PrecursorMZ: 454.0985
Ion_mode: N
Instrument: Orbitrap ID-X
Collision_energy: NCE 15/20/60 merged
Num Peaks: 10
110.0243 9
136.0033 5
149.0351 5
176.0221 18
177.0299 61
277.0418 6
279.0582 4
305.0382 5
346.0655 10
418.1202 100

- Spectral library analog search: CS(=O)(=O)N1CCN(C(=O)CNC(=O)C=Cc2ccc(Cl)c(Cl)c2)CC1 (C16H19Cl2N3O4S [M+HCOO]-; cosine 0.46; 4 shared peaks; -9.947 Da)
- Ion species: [M+Cl]-
- Mass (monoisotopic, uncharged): 419.1293
- Which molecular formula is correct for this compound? C20H19F2N3O5
- Which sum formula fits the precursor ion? C20H19ClF2N3O5-
- Which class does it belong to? Pyridines and derivatives / Pyridinecarboxylic acids and derivatives
- Compound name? Dolutegravir
- Canonical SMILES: CC1CCOC2Cn3cc(C(=O)NCc4ccc(F)cc4F)c(=O)c(O)c3C(=O)N12
